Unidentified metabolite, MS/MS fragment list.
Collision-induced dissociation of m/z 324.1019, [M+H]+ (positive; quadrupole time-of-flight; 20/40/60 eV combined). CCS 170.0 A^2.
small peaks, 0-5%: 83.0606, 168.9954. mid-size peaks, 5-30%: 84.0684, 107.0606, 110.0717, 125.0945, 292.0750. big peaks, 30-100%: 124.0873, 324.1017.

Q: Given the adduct [M+H]+, what is the neutral mass? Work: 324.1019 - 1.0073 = 323.0946 Da.
Of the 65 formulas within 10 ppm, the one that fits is C14H17N3O4S (+2.0 ppm, RDBE 8).
My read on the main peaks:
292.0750 C13H14N3O3S+, loss of methanol (CH4O)
168.9954 C7H5O3S+, loss of C7H13N3O
124.0873 C6H10N3+, loss of C8H8O4S
110.0717 C5H8N3+, loss of C9H10O4S
107.0606 C6H7N2+, loss of C8H11NO4S
Best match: methyl 3-[(1,3,5-trimethyl-1H-pyrazol-4-yl)sulfamoyl]benzoate (C14H17N3O4S), SMILES COC(=O)c1cccc(S(=O)(=O)Nc2c(C)nn(C)c2C)c1
